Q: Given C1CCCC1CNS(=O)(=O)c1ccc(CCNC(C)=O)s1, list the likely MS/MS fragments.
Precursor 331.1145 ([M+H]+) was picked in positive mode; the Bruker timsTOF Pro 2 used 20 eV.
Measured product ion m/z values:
170.064: 1.00 (C8H12NOS+), 232.010: 0.83 (C8H10NO3S2+), 126.038: 0.66 (C6H8NS+), 168.048: 0.56 (C8H10NOS+), 172.973: 0.45 (C6H5O2S2+), 289.104: 0.35 (C12H21N2O2S2+), 249.037: 0.19 (C8H13N2O3S2+), 213.999: 0.17 (C8H8NO2S2+)
